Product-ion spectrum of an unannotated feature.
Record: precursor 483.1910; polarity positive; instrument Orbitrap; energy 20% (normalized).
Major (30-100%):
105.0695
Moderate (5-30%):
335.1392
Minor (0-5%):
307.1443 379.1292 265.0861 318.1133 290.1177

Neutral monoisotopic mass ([M+H]+): 483.1910 - 1.0073 = 482.1837 Da
5 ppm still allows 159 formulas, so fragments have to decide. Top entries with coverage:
C16H29Cl2FN10O2 +0.2 ppm, 100%
C17H33Cl2N8O2P -0.8 ppm, 100%
C29H26N2O5 -0.9 ppm, 100%
C20H28FN6O5P -1.2 ppm, 100%
C22H29ClF2N6S +1.3 ppm, 100%
Parsimony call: C29H26N2O5 (-0.9 ppm, RDBE 18) beats C16H29Cl2FN10O2, which covers the fragments equally but needs more heteroatom kinds.
Subformula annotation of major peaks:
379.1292 C21H19N2O5+, loss of C8H8
335.1392 C20H19N2O3+, loss of C9H8O2
307.1443 C19H19N2O2+, loss of C10H8O3
105.0695 C8H9+, loss of C21H18N2O5
The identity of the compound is Cc1noc(-c2ccc(-c3ccc(C4(C(=O)O)CC4)cc3)cc2)c1NC(=O)OC(C)c1ccccc1, formula C29H26N2O5.
